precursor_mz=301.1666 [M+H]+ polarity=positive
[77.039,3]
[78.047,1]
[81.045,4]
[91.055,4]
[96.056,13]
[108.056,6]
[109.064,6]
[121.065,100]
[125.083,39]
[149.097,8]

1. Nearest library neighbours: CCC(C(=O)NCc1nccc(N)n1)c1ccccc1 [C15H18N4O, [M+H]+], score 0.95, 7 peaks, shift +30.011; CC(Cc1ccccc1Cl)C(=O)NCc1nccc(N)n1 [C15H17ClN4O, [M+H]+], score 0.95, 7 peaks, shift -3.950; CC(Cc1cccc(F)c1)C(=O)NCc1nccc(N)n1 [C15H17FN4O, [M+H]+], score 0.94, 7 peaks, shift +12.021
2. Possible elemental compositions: C16H20N4O2 (+2.3 ppm), C13H24ClF3N2 (+4.4 ppm), C11H20F4N4O (+6.7 ppm); 25 CHNOPSFCl formulas within 10 ppm
3. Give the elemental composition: C16H20N4O2
4. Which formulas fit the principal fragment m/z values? 125.083 C5H9N4+, 121.065 C8H9O+, 96.056 C4H6N3+
5. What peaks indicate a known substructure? 121.065 = methoxybenzyl; 91.055 = benzyl/tropylium; 77.039 = phenyl
6. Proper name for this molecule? N-[(4-aminopyrimidin-2-yl)methyl]-3-(4-methoxyphenyl)-2-methylpropanamide
7. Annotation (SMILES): COc1ccc(CC(C)C(=O)NCc2nccc(N)n2)cc1
8. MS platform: Bruker timsTOF Pro 2
9. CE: 40 eV
10. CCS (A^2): 167.2
